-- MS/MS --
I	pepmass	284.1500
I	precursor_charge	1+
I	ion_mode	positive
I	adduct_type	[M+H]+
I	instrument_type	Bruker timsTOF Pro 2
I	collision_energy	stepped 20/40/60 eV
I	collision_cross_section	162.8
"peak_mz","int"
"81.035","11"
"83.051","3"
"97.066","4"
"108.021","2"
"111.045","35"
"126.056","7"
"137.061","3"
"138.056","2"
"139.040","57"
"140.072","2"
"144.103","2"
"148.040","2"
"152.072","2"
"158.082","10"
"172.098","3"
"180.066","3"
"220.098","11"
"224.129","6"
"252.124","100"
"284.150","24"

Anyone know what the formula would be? C14H21NO5. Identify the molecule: (2S,4R)-4-methoxy-2-(methoxymethyl)-1-[5-(methoxymethyl)furan-2-carbonyl]pyrrolidine. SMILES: COCc1ccc(C(=O)N2CC(OC)CC2COC)o1.
